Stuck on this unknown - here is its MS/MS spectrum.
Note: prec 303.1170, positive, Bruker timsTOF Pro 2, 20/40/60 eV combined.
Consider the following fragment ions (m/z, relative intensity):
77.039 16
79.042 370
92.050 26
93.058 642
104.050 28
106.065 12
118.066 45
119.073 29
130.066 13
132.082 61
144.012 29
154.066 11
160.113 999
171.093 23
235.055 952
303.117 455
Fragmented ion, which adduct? [M+H]+
From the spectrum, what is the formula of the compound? C16H18N2O2S
Which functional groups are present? aniline nitrogen, sulfonamide, benzene ring, pyridine
What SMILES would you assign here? O=S(=O)(c1cccnc1)N(c1ccccc1)C1CCCC1
What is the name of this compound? N-cyclopentyl-N-phenylpyridine-3-sulfonamide
